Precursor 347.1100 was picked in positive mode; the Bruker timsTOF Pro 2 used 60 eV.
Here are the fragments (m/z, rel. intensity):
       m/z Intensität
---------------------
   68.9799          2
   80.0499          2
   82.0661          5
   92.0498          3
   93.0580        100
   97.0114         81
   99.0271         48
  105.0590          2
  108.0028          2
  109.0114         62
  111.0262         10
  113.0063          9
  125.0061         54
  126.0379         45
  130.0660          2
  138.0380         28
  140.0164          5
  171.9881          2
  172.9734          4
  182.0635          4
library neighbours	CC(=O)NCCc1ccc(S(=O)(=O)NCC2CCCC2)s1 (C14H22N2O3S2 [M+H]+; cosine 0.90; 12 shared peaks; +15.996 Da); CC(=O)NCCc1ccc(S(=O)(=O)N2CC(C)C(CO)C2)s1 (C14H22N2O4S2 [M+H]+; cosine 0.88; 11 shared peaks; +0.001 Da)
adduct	[M+H]+
formula	C14H22N2O4S2
precursor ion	C14H23N2O4S2+
fragments	172.9734 C6H5O2S2+, 138.0380 C7H8NS+, 126.0379 C6H8NS+, 111.0262 C6H7S+, 109.0114 C6H5S+, 99.0271 C5H7S+, 97.0114 C5H5S+, 82.0661 C5H8N+
name	N-[2-(5-{[3-(propan-2-yloxy)azetidin-1-yl]sulfonyl}thiophen-2-yl)ethyl]acetamide
smiles	CC(=O)NCCc1ccc(S(=O)(=O)N2CC(OC(C)C)C2)s1
